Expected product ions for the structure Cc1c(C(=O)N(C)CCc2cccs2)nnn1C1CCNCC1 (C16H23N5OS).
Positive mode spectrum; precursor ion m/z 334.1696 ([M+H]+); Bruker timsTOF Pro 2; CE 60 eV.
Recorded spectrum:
77.0389:33 80.0501:14 82.0657:87[C5H8N+] 84.0449:32[C4H6NO+] 84.0814:89[C5H10N+] 93.0581:26 94.0662:17 97.0113:26[C5H5S+] 97.0775:15 106.0656:16 108.0816:49 111.0272:100[C6H7S+] 115.0547:14 123.0269:22[C7H7S+] 124.0767:23 136.0765:78
CCS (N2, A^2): 180.6
